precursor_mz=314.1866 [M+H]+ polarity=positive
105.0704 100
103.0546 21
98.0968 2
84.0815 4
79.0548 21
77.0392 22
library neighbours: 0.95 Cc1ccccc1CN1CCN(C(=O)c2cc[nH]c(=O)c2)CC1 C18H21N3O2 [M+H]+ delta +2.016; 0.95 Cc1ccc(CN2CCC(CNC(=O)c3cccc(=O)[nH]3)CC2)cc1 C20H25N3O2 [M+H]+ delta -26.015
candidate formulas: C18H23N3O2 (+0.9 ppm), C15H24FN3O3 (-2.7 ppm), C17H28ClNO2 (-4.9 ppm), C11H20FN9O (+5.9 ppm), C11H28N3O5P (+8.5 ppm); 26 CHNOPSFCl formulas within 10 ppm
formula: C18H23N3O2
precursor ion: C18H24N3O2+
rdbe: 9
groups: amide, benzene ring, piperidine, imidazole
name: 1-[3-(1H-imidazol-1-yl)piperidin-1-yl]-2-(2-phenylethoxy)ethan-1-one
smiles: O=C(COCCc1ccccc1)N1CCCC(n2ccnc2)C1
instrument: Bruker timsTOF Pro 2
collision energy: 60 eV
ccs: 168.0
